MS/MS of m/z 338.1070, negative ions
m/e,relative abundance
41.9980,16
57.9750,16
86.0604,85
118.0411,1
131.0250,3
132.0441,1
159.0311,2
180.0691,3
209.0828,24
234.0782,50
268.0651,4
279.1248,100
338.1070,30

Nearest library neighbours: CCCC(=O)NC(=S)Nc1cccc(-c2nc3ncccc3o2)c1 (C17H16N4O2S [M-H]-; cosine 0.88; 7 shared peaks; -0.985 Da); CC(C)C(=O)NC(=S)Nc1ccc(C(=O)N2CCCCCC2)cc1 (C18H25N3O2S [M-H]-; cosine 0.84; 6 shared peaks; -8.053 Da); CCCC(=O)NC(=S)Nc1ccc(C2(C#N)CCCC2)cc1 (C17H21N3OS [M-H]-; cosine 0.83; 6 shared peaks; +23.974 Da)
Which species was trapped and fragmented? [M-H]-
Formula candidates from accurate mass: C13H23Cl2F4N (-0.3 ppm), C17H17N5OS (-3.3 ppm), C17H23ClNO2P (-3.6 ppm); 33 CHNOPSFCl formulas within 5 ppm
Q: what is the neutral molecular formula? C17H17N5OS
Molecule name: N-butyryl-N'-(2-phenyl-2H-1,2,3-benzotriazol-5-yl)thiourea
Structure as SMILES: CCCC(=O)NC(=S)Nc1ccc2nn(-c3ccccc3)nc2c1
MS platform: Orbitrap ID-X, MSn scans merged into one pseudo-MS2
Which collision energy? NCE 15/20/40/60 merged
